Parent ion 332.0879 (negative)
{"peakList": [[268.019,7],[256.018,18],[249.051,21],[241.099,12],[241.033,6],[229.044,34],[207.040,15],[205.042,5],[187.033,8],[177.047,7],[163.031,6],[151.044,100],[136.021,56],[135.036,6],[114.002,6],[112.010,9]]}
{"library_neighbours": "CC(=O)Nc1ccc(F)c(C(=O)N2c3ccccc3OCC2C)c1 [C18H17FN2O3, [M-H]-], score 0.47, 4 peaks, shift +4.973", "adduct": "[M-H]-", "candidate_formulas": "C16H16FN3O2S (+1.4 ppm), C9H21Cl2N5O4 (-5.7 ppm), C8H15ClF3N7O2 (+7.2 ppm), C9H21FN3O5PS (+8.5 ppm); 72 CHNOPSFCl formulas within 10 ppm", "formula": "C16H16FN3O2S", "rdbe": "10", "groups": "amide, benzene ring, thiazole, aryl fluoride", "smiles": "CC(=O)Nc1ccc(F)c(C(=O)N(c2nc(C)cs2)C2CC2)c1", "instrument": "Bruker timsTOF Pro 2", "collision_energy": "40 eV", "ccs": "179.1"}
